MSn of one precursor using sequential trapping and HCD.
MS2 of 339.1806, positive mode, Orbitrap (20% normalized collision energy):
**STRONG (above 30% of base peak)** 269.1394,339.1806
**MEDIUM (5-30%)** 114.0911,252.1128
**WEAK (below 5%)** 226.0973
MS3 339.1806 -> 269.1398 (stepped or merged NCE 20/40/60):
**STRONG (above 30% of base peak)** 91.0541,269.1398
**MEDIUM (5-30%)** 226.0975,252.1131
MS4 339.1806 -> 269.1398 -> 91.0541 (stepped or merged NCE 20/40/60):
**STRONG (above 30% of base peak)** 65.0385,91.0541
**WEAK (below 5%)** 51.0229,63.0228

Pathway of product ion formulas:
C19H23N4O2+ -(C4H6O)-> C15H17N4O+ -(C8H10N4O)-> C7H7+
- Adduct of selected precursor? [M+H]+
- Composition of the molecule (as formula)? C19H22N4O2
- Assigned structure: CCCC(=O)NCCn1c(=O)n(Cc2ccccc2)c2cccnc21
- Molecule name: N-(2-{1-BENZYL-2-OXO-1H,2H,3H-IMIDAZO[4,5-B]PYRIDIN-3-YL}ETHYL)BUTANAMIDE
